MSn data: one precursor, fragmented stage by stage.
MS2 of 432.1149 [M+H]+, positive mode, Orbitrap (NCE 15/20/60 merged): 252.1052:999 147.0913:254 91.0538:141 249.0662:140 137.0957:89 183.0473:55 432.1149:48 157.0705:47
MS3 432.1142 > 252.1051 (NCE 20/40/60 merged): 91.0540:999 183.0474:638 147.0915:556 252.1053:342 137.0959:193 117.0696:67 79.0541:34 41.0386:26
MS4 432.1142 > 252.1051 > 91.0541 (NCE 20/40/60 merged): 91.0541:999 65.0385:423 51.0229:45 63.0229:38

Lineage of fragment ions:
C21H23ClN3O3S+ -(C8H5ClN2O)-> C13H18NO2S+ -(C6H11NO2S)-> C7H7+
1. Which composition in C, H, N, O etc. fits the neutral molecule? C21H22ClN3O3S
2. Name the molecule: 3-(4-CHLOROPHENYL)-5-[1-(4-PROPYLBENZENESULFONYL)PYRROLIDIN-2-YL]-1,2,4-OXADIAZOLE
3. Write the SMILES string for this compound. CCCc1ccc(S(=O)(=O)N2CCCC2c2nc(-c3ccc(Cl)cc3)no2)cc1
